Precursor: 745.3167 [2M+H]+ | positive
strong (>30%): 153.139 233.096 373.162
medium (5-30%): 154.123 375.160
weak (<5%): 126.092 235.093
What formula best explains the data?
C17H28N2O3S2
Rings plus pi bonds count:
5
Assigned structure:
CC(C)(C)c1ccc(S(=O)(=O)NCCCN2CCCCCC2=O)s1
Instrument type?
Bruker timsTOF Pro 2
CE:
stepped 20/40/60 eV
CCS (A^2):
275.6
